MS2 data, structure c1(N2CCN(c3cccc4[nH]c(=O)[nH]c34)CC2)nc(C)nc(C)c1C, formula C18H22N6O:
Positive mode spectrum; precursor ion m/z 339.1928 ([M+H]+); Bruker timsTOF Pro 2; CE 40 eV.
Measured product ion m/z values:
tall (>30%): m/z 164.119 [C9H14N3+]
medium (5-30%): m/z 121.076 [C7H9N2+]	123.092 [C7H11N2+]	176.082 [C9H10N3O+]	190.134 [C11H16N3+]	339.193 [C18H23N6O+]
short (<5%): m/z 80.050	134.048	137.108	138.103 [C7H12N3+]	174.067 [C9H8N3O+]	202.098 [C11H12N3O+]
Ion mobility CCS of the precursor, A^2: 184.3
